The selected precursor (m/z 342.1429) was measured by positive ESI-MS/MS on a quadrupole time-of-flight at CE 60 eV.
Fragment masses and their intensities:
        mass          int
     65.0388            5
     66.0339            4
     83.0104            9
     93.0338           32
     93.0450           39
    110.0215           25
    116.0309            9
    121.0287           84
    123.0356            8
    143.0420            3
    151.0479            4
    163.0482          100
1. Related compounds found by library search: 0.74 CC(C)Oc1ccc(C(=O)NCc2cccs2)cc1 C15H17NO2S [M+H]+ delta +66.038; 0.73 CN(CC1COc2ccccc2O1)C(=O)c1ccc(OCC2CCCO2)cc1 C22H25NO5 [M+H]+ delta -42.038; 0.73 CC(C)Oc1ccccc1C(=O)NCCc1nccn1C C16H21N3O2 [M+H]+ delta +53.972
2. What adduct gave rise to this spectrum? [M+H]+
3. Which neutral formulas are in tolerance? C11H21F6N3S (-1.2 ppm), C16H18F3N3O2 (+1.5 ppm), C21H21ClFN (+2.8 ppm), C13H25ClFN3O2S (+4.7 ppm), C13H27NO5S2 (+7.5 ppm); 57 CHNOPSFCl formulas within 10 ppm
4. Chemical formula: C16H18F3N3O2
5. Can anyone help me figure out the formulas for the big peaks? 163.0482 C6H6F3N2+, 121.0287 C7H5O2+, 93.0450 C5H5N2+, 93.0338 C6H5O+, 83.0104 C2H2F3+
6. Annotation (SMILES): CC(C)Oc1ccc(C(=O)NCc2cnn(CC(F)(F)F)c2)cc1
